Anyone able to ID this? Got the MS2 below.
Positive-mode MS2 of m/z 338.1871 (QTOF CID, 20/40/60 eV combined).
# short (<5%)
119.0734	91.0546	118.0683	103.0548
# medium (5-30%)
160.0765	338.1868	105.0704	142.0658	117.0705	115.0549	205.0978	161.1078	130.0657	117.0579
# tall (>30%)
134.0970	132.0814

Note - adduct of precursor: [M+H]+. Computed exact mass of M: 337.1790. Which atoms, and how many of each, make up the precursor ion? C20H24N3O2+. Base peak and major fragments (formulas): 160.0765 C10H10NO+; 142.0658 C10H8N+; 134.0970 C9H12N+; 132.0814 C9H10N+; 105.0704 C8H9+. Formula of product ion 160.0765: C10H10NO+. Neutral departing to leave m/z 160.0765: C10H14N2O. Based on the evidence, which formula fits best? C20H23N3O2. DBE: 11. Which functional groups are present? amide; urea; benzene ring. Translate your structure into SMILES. CNC(=O)c1cccc(CCNC(=O)N2CCc3ccccc3C2)c1.
